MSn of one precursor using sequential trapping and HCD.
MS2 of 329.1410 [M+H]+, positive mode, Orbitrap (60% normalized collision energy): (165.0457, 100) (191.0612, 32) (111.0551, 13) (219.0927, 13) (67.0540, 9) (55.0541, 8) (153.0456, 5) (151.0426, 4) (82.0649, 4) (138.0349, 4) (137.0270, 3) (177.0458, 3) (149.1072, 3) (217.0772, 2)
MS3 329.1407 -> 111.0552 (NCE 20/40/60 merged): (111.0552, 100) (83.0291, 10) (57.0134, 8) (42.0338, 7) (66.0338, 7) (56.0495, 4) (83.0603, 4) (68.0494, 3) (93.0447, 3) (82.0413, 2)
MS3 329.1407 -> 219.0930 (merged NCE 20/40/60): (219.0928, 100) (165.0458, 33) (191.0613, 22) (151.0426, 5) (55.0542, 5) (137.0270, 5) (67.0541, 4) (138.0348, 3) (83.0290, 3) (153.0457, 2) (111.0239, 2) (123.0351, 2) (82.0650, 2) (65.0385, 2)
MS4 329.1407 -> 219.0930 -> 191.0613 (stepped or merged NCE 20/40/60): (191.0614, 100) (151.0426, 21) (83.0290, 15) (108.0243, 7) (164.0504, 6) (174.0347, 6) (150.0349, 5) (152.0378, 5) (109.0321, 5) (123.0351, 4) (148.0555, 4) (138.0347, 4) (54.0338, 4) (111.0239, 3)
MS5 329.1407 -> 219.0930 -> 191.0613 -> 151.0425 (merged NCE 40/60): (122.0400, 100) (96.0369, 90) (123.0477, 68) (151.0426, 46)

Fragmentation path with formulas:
C17H18FN4O2+ -(C12H11FN2O)-> C5H7N2O+
C17H18FN4O2+ -(C5H6N2O)-> C12H12FN2O+ -(C2H4)-> C10H8FN2O+ -(C2H2N)-> C8H6FNO+
Composition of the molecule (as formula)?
C17H17FN4O2
Elucidated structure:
Cc1ccc(OCC2CCN(c3nc4ccc(F)cc4o3)C2)nn1
